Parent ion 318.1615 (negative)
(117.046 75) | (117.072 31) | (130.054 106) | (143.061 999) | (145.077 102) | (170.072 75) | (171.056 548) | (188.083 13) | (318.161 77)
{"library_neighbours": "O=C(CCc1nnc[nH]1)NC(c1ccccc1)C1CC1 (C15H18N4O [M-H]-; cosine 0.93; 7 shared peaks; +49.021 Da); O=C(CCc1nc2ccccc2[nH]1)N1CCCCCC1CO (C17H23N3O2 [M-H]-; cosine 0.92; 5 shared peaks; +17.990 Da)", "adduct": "[M-H]-", "formula": "C20H21N3O", "fragments": "171.056 C10H7N2O-; 145.077 C9H9N2-; 143.061 C9H7N2-; 130.054 C8H6N2-; 117.046 C7H5N2-", "smiles": "O=C(CCc1nc2ccccc2[nH]1)NCC1(c2ccccc2)CC1", "name": "3-(1H-1,3-benzodiazol-2-yl)-N-[(1-phenylcyclopropyl)methyl]propanamide", "instrument": "Bruker timsTOF Pro 2", "collision_energy": "40 eV", "ccs": "189.7"}
